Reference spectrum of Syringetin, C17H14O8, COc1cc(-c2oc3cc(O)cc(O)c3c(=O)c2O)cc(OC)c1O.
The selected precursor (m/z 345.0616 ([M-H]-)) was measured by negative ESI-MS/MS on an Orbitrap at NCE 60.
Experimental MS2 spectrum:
- 287.0190 (100) <C14H7O7->
- 315.0139 (79) <C15H7O8->
- 259.0240 (57)
- 203.0341 (34)
- 231.0292 (14)
- 215.0342 (8)
- 243.0290 (7)
- 271.0240 (7) <C14H7O6->
